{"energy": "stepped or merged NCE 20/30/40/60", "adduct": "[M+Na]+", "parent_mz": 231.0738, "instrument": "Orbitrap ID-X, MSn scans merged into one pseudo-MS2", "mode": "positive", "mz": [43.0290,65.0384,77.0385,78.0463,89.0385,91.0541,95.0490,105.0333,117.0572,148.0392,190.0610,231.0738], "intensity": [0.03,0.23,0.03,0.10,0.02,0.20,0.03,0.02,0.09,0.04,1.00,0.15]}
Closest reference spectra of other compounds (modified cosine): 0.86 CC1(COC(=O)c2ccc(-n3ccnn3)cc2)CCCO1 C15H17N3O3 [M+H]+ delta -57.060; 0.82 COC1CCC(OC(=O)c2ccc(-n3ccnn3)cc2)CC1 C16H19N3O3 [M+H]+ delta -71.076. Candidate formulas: C8H14F2N2S (0.0 ppm), C10H12N2O3 (-1.0 ppm), C5H13ClN6O (+3.1 ppm). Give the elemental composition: C10H12N2O3. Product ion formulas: 148.0392 C8H6NO2+; 78.0463 C6H6+. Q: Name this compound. 3-[(dimethylcarbamoyl)amino]benzoic acid. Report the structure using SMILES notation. CN(C)C(=O)Nc1cccc(C(=O)O)c1.
